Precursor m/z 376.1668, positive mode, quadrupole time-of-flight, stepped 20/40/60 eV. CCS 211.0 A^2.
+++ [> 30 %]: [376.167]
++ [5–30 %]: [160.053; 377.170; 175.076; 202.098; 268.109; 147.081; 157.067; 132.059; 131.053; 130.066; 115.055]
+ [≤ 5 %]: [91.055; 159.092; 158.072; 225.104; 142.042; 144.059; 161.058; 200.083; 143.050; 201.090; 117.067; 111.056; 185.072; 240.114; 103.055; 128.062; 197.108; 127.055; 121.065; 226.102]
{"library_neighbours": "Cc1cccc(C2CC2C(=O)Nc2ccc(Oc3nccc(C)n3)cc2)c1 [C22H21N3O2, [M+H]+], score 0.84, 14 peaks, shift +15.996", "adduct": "[M+H]+", "neutral_mass": "375.1583", "candidate_formulas": "C22H21N3O3 (+3.3 ppm), C14H31ClNO6P (+4.7 ppm), C10H21F4N9S (+4.9 ppm), C19H25N3O3S (-5.7 ppm), C11H27ClFN7O2S (-6.5 ppm); 82 CHNOPSFCl formulas within 10 ppm", "formula": "C22H21N3O3", "precursor_ion": "C22H22N3O3+", "fragments": "268.109 C15H14N3O2+, 202.098 C11H12N3O+, 175.076 C11H11O2+, 157.067 C11H9O+, 147.081 C10H11O+, 132.059 C9H8O+, 130.066 C9H8N+, 115.055 C9H7+", "diagnostic_ions": "91.055 = benzyl/tropylium", "smiles": "COc1ccc(C2CC2C(=O)Nc2ccc(Oc3nccc(C)n3)cc2)cc1"}
